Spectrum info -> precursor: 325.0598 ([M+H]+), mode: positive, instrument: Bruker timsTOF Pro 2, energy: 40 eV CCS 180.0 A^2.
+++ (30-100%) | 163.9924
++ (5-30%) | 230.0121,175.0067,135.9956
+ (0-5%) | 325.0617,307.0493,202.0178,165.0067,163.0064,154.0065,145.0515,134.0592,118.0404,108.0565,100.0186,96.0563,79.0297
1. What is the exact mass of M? 324.0526
2. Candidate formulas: C15H9ClN6O (-0.3 ppm), C12H18ClO6P (-1.3 ppm), C11H18FN2O2PS2 (-1.9 ppm), C8H11F2N6O4P (-6.9 ppm), C9H11ClF2N6O3 (-7.4 ppm); 98 CHNOPSFCl formulas within 10 ppm
3. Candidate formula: C15H9ClN6O
4. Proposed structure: N#Cc1ccc(C(=O)Nc2cnn(-c3ncccn3)c2)cc1Cl
